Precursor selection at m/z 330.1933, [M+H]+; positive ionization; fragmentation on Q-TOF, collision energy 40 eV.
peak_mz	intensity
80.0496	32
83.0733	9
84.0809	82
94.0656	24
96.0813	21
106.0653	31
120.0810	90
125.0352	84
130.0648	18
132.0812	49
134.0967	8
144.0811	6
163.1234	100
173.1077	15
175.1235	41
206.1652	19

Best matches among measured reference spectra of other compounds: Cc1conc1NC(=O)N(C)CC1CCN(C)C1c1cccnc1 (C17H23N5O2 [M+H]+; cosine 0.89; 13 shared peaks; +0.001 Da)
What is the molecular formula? C17H23N5O2
Proposed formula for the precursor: C17H24N5O2+
What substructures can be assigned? tertiary amine, urea, pyridine, pyrrolidine
Deduced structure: Cc1cc(NC(=O)N(C)CC2CCN(C)C2c2cccnc2)no1
